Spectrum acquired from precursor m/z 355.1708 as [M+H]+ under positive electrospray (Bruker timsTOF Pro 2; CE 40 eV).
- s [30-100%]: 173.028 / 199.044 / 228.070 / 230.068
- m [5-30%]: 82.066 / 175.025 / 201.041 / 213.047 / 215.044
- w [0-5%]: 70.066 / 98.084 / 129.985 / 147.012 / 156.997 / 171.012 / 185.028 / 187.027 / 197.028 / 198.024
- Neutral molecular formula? C17H24ClFN4O
- Inferred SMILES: CC1CCCCN1C(=O)CN1CCN(c2ncc(Cl)cc2F)CC1
